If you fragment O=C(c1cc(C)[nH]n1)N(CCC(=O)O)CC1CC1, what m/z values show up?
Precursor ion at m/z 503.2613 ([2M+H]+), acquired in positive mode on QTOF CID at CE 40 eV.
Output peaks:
major, over 30%: 252.136 [C12H18N3O3+]	198.089 [C8H12N3O3+]	180.078 [C8H10N3O2+]	138.067 [C6H8N3O+] | moderate, 5 to 30%: 109.040 [C5H5N2O+] | minor, up to 5%: 108.057 [C5H6N3+]
